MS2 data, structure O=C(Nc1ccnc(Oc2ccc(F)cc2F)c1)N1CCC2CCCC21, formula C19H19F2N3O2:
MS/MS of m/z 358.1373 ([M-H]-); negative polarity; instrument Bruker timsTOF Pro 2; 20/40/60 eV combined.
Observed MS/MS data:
358.1379   32% C19H18F2N3O2- | 338.1315   100% C19H17FN3O2- | 312.1157   2% C17H15FN3O2- | 201.0472   5% C11H6FN2O- | 184.0206   4% C11H3FNO- | 175.0317   11%
CCS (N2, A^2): 192.0
